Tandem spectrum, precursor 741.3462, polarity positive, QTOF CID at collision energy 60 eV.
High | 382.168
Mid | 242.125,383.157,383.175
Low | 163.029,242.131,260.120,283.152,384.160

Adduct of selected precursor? [2M+Na]+. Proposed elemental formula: C18H25N5OS. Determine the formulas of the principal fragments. 382.168 C18H25N5NaOS+. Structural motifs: amide, tertiary amine, piperidine, pyrazole, thiazole. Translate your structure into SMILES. c1(CC)cc(C(=O)N2CCC3(CC2)CC3N(C)Cc2nccs2)[nH]n1.
